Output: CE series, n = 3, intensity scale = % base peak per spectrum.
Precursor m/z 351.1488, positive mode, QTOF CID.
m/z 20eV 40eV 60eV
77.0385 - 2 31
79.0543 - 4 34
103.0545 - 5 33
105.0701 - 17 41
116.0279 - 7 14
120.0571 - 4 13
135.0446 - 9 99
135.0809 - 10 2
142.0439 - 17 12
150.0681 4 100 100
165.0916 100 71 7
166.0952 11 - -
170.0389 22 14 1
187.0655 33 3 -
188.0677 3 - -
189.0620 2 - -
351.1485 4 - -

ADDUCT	[M+H]+
FRAGMENTS	187.0655 C6H11N4OS+, 170.0389 C6H8N3OS+, 165.0916 C10H13O2+, 142.0439 C5H8N3S+, 135.0809 C9H11O+, 135.0446 C8H7O2+, 116.0279 C3H6N3S+, 105.0701 C8H9+
FORMULA	C16H22N4O3S
SMILES	COc1ccc(OC)c(C(C)NC(=O)C(C)Sc2nncn2C)c1
